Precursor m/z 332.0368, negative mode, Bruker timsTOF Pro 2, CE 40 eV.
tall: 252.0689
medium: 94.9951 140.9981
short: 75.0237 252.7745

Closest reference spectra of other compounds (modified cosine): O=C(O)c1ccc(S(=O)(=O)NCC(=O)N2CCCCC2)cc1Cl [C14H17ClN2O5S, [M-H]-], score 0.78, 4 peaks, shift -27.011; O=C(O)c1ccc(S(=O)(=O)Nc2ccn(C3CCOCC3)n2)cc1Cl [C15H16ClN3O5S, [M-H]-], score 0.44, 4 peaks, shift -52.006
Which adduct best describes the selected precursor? [M-H]-
Formula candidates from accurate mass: C13H16ClNO5S (+0.9 ppm), C11H18ClF2NO2S2 (+1.6 ppm), C9H7ClF3N9 (-7.3 ppm), C17H16ClNS2 (+8.4 ppm); 92 CHNOPSFCl formulas within 10 ppm
So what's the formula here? C13H16ClNO5S
Looking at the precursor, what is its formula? C13H15ClNO5S-
Which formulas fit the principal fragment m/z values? 252.0689 C12H14NO3S-; 75.0237 C6H3-
What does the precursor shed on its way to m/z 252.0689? CHClO2
Ring/double-bond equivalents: 6
Proposed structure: COCC(NS(=O)(=O)c1ccc(C(=O)O)c(Cl)c1)C1CC1
Molecule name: 2-chloro-4-[(1-cyclopropyl-2-methoxyethyl)sulfamoyl]benzoic acid
